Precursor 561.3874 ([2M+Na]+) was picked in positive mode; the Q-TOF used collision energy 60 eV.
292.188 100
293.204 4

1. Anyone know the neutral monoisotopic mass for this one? 269.1991
2. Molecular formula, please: C15H27NO3
3. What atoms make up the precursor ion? C30H54N2NaO6+
4. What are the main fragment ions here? 292.188 C15H27NNaO3+
